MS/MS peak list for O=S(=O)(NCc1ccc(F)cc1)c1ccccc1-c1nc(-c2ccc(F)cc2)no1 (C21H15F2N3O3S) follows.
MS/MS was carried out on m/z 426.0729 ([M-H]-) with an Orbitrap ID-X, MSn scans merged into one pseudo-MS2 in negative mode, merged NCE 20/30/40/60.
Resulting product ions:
mid [5 to 30%]: 132.0321 243.0594 [C13H11N2OS-] | high [over 30%]: 64.9697 [HO2S-] 118.0300 145.0406 [C8H5N2O-] 189.0126 204.0360 426.0745 [C21H14F2N3O3S-]
